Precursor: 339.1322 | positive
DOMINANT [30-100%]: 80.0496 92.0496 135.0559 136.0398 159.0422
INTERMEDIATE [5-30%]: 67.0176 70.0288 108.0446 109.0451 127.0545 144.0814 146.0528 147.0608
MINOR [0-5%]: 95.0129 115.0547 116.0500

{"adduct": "[M+H]+", "candidate_formulas": "C14H18F4N2O3 (-1.3 ppm), C17H17F3N2O2 (+2.1 ppm), C8H21ClF2N6O4 (-9.4 ppm); 72 CHNOPSFCl formulas within 10 ppm", "formula": "C17H17F3N2O2", "groups": "amide; benzene ring; pyridine; trifluoromethyl", "smiles": "Cc1cc(=O)c(C(=O)NC(C)Cc2ccccc2C(F)(F)F)c[nH]1", "instrument": "Bruker timsTOF Pro 2", "collision_energy": "60 eV", "ccs": "172.9"}
